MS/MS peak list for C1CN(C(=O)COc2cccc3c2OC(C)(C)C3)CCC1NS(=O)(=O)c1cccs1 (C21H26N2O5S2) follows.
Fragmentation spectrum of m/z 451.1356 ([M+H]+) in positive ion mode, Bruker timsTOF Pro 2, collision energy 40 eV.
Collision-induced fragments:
82.065; 0.26 C5H8N+ | 84.081; 0.61 C5H10N+ | 119.086; 0.08 C9H11+ | 126.091; 0.06 C7H12NO+ | 135.045; 0.70 C8H7O2+ | 146.957; 0.07 C4H3O2S2+ | 147.081; 0.13 C10H11O+ | 149.060; 0.15 C9H9O2+ | 159.081; 0.16 C11H11O+ | 163.076; 0.10 C10H11O2+ | 164.084; 0.30 C10H12O2+ | 165.061; 0.09 | 177.092; 1.00 C11H13O2+ | 181.081; 0.05 | 230.031; 0.05 C9H12NO2S2+ | 247.058; 0.16 | 259.058; 0.15 | 260.165; 0.07 C16H22NO2+ | 288.160; 0.08 C17H22NO3+ | 451.136; 0.11 C21H27N2O5S2+
Ion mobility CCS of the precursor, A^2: 205.6
